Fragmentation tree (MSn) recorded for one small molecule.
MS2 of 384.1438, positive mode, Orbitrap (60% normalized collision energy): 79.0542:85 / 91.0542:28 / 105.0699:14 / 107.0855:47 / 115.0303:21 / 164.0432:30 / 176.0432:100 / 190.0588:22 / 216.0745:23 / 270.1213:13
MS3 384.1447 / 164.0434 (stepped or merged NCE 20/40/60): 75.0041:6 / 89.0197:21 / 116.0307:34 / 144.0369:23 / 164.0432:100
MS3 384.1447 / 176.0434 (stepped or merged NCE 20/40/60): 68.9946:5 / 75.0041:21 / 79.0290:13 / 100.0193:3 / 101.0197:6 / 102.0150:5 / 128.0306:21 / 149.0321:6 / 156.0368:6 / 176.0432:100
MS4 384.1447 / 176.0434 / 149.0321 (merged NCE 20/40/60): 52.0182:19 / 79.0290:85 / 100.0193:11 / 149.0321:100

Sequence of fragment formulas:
C17H18F4N5O+, minus C12H13FN2O gives C5H5F3N3+
C17H18F4N5O+, minus C11H13FN2O gives C6H5F3N3+, minus CHN gives C5H4F3N2+
ADDUCT: [M+H]+
FORMULA: C17H17F4N5O
NAME: 3-(3a-{[(5-fluoropyrimidin-2-yl)oxy]methyl}-octahydrocyclopenta[c]pyrrol-2-yl)-6-(trifluoromethyl)pyridazine
SMILES: Fc1cnc(OCC23CCCC2CN(c2ccc(C(F)(F)F)nn2)C3)nc1
